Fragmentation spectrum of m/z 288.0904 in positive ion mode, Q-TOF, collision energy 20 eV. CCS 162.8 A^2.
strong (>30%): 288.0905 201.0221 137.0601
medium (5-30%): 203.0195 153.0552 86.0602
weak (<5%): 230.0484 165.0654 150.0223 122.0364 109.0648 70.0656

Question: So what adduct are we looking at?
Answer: [M+H]+
Question: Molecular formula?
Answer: C12H17NO5S
Question: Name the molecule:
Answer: [1-(3,4-dimethoxybenzenesulfonyl)azetidin-3-yl]methanol
Question: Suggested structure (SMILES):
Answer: COc1ccc(S(=O)(=O)N2CC(CO)C2)cc1OC
